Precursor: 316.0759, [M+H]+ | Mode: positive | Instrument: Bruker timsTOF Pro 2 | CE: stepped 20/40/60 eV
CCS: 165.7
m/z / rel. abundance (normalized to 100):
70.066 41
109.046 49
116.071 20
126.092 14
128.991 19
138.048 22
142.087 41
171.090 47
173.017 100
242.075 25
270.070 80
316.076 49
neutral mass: 315.0674
precursor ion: C14H16ClFNO4+
fragments: 270.070 C13H14ClFNO2+, 242.075 C12H14ClFNO+, 173.017 C8H7ClFO+, 171.090 C8H13NO3+, 142.087 C7H12NO2+, 116.071 C5H10NO2+, 109.046 C7H6F+, 70.066 C4H8N+
neutral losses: CH2O2 (formic acid (or H2O + CO)) to 270.070
diagnostic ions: 109.046 = fluorobenzyl; 70.066 = pyrrolinium (proline/pyrrolidine immonium)
formula: C14H15ClFNO4
rdbe: 7
groups: carboxylic acid, amide, benzene ring, pyrrolidine, aryl fluoride, aryl chloride
smiles: CC(Oc1ccc(F)cc1Cl)C(=O)N1CCCC1C(=O)O
